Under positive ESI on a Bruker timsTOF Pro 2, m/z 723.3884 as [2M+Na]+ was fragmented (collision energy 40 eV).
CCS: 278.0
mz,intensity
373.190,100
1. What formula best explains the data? C22H26N2O2
2. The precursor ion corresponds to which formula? C44H52N4NaO4+
3. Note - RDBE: 11
